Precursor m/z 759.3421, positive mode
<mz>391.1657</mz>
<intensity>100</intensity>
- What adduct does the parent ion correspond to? [2M+Na]+
- Elemental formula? C19H21FN6O
- Key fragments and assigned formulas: 391.1657 C19H21FN6NaO+
- Instrument: Bruker timsTOF Pro 2
- Energy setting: 60 eV
- Collision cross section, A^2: 260.4
